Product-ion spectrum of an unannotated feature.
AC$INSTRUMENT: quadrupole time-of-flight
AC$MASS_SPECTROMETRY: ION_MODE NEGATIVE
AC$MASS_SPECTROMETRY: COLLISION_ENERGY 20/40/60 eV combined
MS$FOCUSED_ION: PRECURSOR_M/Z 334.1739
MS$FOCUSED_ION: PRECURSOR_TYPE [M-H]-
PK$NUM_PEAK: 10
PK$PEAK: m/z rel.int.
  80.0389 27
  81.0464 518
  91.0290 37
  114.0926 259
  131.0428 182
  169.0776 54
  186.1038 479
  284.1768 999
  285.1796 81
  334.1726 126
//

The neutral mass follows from [M-H]- as 334.1739 + 1.0073 = 335.1812 Da.
Mass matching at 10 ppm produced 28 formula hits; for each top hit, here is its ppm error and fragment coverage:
C18H23F2N3O +0.8 ppm, 96%
C15H24F3N3O2 -2.6 ppm, 78%
C10H22FN9O3 -5.3 ppm, 92%
C17H25N3O4 -9.9 ppm, 88%
Fragment-based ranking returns C18H23F2N3O; error = +0.8 ppm, RDBE = 8.
How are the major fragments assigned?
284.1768 C17H22N3O-, loss of CF2
186.1038 C11H12N3-, loss of C7H10F2O
169.0776 C11H9N2-, loss of C7H13F2NO
131.0428 C5H5F2N2-, loss of C13H17NO
114.0926 C6H12NO-, loss of C12H10F2N2
91.0290 C5H3N2-, loss of C13H19F2NO
Structural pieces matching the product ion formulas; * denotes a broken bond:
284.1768 *n1ccnc1CC(NC(=O)CCC(C)C)c1ccccc1
186.1038 *NC(Cc1nccn1*)c1ccccc1
169.0776 *C(Cc1nccn1*)c1ccccc1
131.0428 *Cc1nccn1C(F)F
These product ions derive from CC(C)CCC(=O)NC(Cc1nccn1C(F)F)c1ccccc1, molecular formula C18H23F2N3O.
